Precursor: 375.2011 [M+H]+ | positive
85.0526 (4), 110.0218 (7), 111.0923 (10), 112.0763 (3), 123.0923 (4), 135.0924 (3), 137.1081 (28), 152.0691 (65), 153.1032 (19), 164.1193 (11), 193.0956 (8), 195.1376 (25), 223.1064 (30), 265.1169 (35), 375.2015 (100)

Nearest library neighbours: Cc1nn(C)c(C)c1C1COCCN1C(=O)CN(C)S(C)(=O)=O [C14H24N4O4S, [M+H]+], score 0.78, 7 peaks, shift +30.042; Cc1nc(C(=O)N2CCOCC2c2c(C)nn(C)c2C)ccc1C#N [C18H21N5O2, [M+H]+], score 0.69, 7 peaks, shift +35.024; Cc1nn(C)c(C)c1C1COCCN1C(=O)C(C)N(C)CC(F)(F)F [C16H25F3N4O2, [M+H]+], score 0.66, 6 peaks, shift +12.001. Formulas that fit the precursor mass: C17H25F3N4O2 (+2.3 ppm), C14H29F3N4O2S (-6.7 ppm), C23H23FN4 (+8.4 ppm); 65 CHNOPSFCl formulas within 10 ppm. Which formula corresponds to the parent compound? C17H25F3N4O2. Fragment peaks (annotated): 265.1169 C11H16F3N2O2+, 223.1064 C9H14F3N2O+, 152.0691 C6H9F3N+. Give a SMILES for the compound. Cc1nn(C)c(C)c1C1COCCN1C1CCCN(CC(F)(F)F)C1=O. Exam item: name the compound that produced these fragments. 1-(2,2,2-trifluoroethyl)-3-[3-(1,3,5-trimethyl-1H-pyrazol-4-yl)morpholin-4-yl]piperidin-2-one. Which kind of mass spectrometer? Bruker timsTOF Pro 2. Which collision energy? stepped 20/40/60 eV. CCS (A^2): 181.8.
